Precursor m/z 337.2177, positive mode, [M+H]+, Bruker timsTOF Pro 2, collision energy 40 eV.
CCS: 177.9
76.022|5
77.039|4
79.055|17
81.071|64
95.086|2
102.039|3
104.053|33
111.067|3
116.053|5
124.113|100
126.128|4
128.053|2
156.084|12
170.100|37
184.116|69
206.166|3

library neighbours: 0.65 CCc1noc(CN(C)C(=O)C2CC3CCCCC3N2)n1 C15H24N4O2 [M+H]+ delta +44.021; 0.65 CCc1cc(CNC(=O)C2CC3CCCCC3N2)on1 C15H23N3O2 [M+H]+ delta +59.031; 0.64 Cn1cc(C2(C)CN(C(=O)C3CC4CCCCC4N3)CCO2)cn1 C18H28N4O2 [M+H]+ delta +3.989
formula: C16H28N6S
rdbe: 6
smiles: CC(NCC1(N2CCSCC2)CCCC1)c1nnnn1C1CC1
name: [1-(1-cyclopropyl-1H-1,2,3,4-tetrazol-5-yl)ethyl]({[1-(thiomorpholin-4-yl)cyclopentyl]methyl})amine
